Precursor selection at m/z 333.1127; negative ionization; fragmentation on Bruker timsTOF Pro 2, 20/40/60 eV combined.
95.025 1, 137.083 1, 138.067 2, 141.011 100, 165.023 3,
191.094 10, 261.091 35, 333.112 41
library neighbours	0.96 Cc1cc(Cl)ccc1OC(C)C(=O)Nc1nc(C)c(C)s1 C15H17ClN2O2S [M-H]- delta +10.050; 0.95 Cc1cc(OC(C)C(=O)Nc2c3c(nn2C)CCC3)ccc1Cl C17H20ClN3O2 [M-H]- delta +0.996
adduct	[M-H]-
neutral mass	334.1197
candidate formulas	C16H19ClN4O2 (+1.0 ppm), C13H19FN2O7 (+7.0 ppm), C11H25ClFN2O4P (-7.4 ppm), C13H22F4O3S (-7.8 ppm); 76 CHNOPSFCl formulas within 10 ppm
formula	C16H19ClN4O2
fragments	261.091 C13H14ClN4-; 191.094 C9H11N4O-; 141.011 C7H6ClO-
smiles	C1CCCc2nnc(NC(=O)C(C)Oc3cc(C)ccc3Cl)n21
